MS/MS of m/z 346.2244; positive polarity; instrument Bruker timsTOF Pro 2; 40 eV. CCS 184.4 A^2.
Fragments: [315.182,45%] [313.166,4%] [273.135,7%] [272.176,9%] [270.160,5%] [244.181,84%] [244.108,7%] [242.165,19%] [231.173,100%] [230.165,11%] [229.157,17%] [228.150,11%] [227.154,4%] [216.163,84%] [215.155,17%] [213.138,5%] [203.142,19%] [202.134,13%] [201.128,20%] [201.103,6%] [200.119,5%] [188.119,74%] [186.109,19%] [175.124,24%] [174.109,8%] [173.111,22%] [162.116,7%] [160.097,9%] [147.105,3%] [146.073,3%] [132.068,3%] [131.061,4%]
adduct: [M+H]+
neutral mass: 345.2165
fragments: 244.181 C15H22N3+, 216.163 C14H20N2+, 188.119 C11H14N3+
formula: C18H27N5O2
rdbe: 8
smiles: CNC(=O)NC(=O)CNc1c(N2CCCC2)cccc1N1CCCC1
name: 1-(2-{[2,6-bis(pyrrolidin-1-yl)phenyl]amino}acetyl)-3-methylurea
